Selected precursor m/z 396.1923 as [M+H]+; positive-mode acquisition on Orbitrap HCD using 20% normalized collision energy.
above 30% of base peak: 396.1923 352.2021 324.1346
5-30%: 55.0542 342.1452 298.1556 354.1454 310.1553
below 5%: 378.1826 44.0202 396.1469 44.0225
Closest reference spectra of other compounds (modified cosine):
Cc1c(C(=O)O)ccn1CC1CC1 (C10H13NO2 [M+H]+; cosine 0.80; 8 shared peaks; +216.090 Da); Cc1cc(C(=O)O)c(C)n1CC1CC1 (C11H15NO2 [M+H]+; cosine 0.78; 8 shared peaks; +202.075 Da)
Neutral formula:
C22H25N3O4
Main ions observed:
378.1826 C22H24N3O3+, 354.1454 C19H20N3O4+, 352.2021 C21H26N3O2+, 342.1452 C18H20N3O4+, 324.1346 C18H18N3O3+, 310.1553 C18H20N3O2+, 298.1556 C17H20N3O2+, 55.0542 C4H7+
Can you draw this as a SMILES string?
O=C1Nc2nc(-c3c(O)cccc3OCC3CC3)cc(C3CCCNC3)c2CO1
